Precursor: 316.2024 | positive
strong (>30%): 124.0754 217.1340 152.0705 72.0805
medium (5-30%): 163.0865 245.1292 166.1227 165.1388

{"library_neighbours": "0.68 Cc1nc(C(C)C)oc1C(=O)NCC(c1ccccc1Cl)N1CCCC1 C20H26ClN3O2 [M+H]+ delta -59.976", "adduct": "[M+H]+", "candidate_formulas": "C10H27ClFN7O (+0.5 ppm), C11H25N9S (-0.8 ppm), C18H25N3O2 (+1.4 ppm), C15H26FN3O3 (-2.2 ppm), C16H30NO3P (-3.8 ppm); 12 CHNOPSFCl formulas within 5 ppm", "formula": "C18H25N3O2", "fragments": "245.1292 C14H17N2O2+, 217.1340 C13H17N2O+, 166.1227 C10H16NO+, 165.1388 C10H17N2+, 163.0865 C9H11N2O+, 152.0705 C8H10NO2+, 124.0754 C7H10NO+, 72.0805 C4H10N+", "smiles": "CCc1ccnc(C(=O)N2CCC(C(=O)N3CCCC3)CC2)c1", "instrument": "Orbitrap ID-X", "collision_energy": "NCE 45"}
